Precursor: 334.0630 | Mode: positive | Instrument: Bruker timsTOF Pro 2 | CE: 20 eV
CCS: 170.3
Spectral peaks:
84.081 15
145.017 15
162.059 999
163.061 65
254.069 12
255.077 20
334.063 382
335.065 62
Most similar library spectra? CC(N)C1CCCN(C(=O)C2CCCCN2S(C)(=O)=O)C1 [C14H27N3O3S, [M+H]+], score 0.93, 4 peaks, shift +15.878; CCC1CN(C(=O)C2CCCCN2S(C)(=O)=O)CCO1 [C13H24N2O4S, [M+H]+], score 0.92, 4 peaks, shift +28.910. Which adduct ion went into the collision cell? [M+H]+. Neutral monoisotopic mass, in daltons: 333.0550. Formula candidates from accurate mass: C19H12NO3P (+0.7 ppm), C9H17ClFN3O5S (-1.3 ppm), C12H16ClN3O4S (+2.2 ppm), C11H16N3O5PS (+2.7 ppm), C12H13ClFN3O5 (+8.8 ppm); 91 CHNOPSFCl formulas within 10 ppm. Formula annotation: C12H16ClN3O4S. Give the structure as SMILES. CS(=O)(=O)N1CCCCC1C(=O)Nc1ncc(Cl)cc1O.
